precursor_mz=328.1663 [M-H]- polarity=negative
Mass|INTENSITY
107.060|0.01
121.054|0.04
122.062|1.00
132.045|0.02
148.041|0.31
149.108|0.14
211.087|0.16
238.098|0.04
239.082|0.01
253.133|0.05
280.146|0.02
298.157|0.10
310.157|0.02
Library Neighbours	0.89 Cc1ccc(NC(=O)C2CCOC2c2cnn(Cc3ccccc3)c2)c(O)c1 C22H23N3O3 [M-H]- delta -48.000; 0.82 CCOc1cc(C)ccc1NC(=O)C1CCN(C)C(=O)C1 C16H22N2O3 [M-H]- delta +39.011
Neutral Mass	329.1739
Formula	C18H23N3O3
Name	(2S,3S)-N-(2-hydroxy-5-methylphenyl)-2-[1-(propan-2-yl)-1H-pyrazol-4-yl]oxolane-3-carboxamide
Smiles	Cc1ccc(O)c(NC(=O)C2CCOC2c2cnn(C(C)C)c2)c1
Instrument	Bruker timsTOF Pro 2
Collision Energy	40 eV
Ccs	193.7
